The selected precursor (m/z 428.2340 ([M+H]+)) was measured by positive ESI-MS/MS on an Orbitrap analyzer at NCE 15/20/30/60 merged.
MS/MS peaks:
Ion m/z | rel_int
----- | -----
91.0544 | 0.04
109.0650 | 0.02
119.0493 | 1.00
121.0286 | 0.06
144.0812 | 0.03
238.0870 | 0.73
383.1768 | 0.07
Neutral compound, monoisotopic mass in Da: 427.2260. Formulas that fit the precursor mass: C21H35Cl2N5 (-0.5 ppm), C27H29N3O2 (+1.7 ppm), C22H30ClN7 (+3.7 ppm); 43 CHNOPSFCl formulas within 5 ppm. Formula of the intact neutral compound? C27H29N3O2. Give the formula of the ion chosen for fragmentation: C27H30N3O2+. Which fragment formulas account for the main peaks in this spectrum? 383.1768 C25H23N2O2+, 238.0870 C15H12NO2+, 119.0493 C8H7O+. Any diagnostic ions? 91.0544 = benzyl/tropylium. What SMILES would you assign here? N1(C(=O)c2ccc(NC(=O)c3ccccc3C)cc2)CCCC(N(C)C)c2ccccc21. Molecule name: Mozavaptan.
